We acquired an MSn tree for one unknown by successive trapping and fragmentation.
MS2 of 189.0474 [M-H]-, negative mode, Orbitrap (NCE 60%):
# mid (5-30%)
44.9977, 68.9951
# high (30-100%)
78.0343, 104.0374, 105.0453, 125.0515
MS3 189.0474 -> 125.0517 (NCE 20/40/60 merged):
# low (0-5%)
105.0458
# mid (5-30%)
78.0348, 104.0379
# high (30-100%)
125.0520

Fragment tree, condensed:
C7H7F2N2O2- -(CHFO2)-> C6H6FN2-
1. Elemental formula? C7H8F2N2O2
2. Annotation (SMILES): Cc1cc(C(F)F)nn1CC(=O)O
